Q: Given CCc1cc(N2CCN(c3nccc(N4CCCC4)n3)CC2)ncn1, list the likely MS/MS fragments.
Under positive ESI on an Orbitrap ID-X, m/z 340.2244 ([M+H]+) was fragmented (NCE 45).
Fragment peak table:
- 145.0758 | 44
- 150.1023 | 820
- 176.1181 | 129
- 191.1288 | 996
- 217.1446 | 1000
- 218.1400 | 55
- 340.2238 | 174
